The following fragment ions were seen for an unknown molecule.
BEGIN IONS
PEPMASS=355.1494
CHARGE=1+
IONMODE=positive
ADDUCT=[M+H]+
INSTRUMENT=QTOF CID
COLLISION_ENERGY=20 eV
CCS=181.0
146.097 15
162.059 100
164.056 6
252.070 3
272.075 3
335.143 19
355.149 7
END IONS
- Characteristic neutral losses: FH (hydrogen fluoride) to 335.143
- Write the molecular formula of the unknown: C17H23FN2O3S
- Compound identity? 2-(3-fluoro-3-phenylpyrrolidine-1-carbonyl)-1-methanesulfonylpiperidine
- Suggested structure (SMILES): CS(=O)(=O)N1CCCCC1C(=O)N1CCC(F)(c2ccccc2)C1
